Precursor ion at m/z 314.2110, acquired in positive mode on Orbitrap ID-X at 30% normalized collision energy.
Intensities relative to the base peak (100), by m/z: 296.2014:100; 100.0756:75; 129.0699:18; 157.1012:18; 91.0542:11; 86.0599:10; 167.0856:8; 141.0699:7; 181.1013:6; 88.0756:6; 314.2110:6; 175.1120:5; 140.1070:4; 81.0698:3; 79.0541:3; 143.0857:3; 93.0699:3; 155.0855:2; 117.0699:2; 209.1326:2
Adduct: [M+H]+
Formula: C20H27NO2
Smiles: OC(CC#CCN1CCOCC1)(c1ccccc1)C1CCCC1
